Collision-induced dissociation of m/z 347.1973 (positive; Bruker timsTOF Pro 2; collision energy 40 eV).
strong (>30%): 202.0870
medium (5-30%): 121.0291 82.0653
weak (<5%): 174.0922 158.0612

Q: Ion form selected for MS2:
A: [M+H]+
Q: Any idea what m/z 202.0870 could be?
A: C12H12NO2+
Q: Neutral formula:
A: C19H26N2O4
Q: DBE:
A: 8
Q: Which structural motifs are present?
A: ester, amide, lactam, methoxy, benzene ring
Q: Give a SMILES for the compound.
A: c1cc(N2CCCCC2=O)ccc1C(=O)NC(CC(C)C)C(=O)OC
